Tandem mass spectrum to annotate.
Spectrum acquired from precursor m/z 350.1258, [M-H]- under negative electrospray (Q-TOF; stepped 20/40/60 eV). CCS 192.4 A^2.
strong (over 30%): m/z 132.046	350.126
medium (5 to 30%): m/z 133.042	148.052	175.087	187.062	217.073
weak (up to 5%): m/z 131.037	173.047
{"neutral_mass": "351.1331", "precursor_ion": "C18H16N5O3-", "fragments": "217.073 C10H9N4O2-, 175.087 C10H11N2O-, 148.052 C7H6N3O-, 133.042 C7H5N2O-, 132.046 C8H6NO-", "formula": "C18H17N5O3", "rdbe": "13", "groups": "amide, lactam, phenol, benzene ring, pyridine, pyrazole", "smiles": "Cn1ncc2c(O)c(C(=O)NCCN3C(=O)Cc4ccccc43)cnc21", "name": "4-hydroxy-1-methyl-N-[2-(2-oxo-2,3-dihydro-1H-indol-1-yl)ethyl]-1H-pyrazolo[3,4-b]pyridine-5-carboxamide"}
